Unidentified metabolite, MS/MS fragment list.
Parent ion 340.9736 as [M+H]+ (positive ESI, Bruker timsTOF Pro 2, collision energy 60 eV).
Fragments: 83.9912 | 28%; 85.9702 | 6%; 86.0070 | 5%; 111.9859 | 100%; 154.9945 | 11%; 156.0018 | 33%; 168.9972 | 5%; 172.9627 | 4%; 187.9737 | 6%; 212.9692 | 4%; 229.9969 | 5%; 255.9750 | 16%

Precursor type [M+H]+; M(neutral) = 340.9736 - 1.0073 = 339.9663 Da.
Elemental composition C12H6ClFN4OS2 (+2.2 ppm, RDBE 11), picked from 101 formulas within 10 ppm.
Interpretation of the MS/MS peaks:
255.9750 C9H4ClFN3OS+, loss of C3H3NS
229.9969 C8H6ClFN3S+, loss of C4HNOS
212.9692 C8H3ClFN2S+, loss of C4H4N2OS
111.9859 C4H2NOS+, loss of C8H5ClFN3S
Which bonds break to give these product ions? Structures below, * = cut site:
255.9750 *C(=O)Nc1nnc(-c2c(F)cccc2Cl)s1
229.9969 *Nc1nnc(-c2c(F)cccc2Cl)s1
212.9692 *c1nnc(-c2c(F)cccc2Cl)s1
111.9859 *C(=O)c1cscn1
We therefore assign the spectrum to n1nc(-c2c(F)cccc2Cl)sc1NC(=O)c1cscn1, a compound of formula C12H6ClFN4OS2.
Isomers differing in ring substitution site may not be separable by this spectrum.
